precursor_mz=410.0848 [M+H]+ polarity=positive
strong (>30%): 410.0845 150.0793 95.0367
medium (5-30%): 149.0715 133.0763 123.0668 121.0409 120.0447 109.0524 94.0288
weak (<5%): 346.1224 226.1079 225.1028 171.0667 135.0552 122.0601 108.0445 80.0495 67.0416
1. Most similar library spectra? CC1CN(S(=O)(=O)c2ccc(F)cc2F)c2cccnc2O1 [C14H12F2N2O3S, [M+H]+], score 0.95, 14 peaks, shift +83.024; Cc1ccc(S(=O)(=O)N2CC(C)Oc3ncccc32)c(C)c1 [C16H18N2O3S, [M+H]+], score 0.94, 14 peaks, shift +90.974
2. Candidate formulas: C23H9F2N5O (0.0 ppm), C17H19N3O5S2 (+2.2 ppm), C15H18F3N3O3S2 (+8.2 ppm); 204 CHNOPSFCl formulas within 10 ppm
3. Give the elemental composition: C17H19N3O5S2
4. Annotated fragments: 150.0793 C8H10N2O+, 149.0715 C8H9N2O+, 121.0409 C6H5N2O+, 109.0524 C6H7NO+, 95.0367 C5H5NO+
5. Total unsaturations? 10
6. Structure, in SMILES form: CC1CN(S(=O)(=O)c2cccc(S(=O)(=O)NC3CC3)c2)c2cccnc2O1
7. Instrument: Bruker timsTOF Pro 2
8. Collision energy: 20/40/60 eV combined
9. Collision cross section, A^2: 183.8
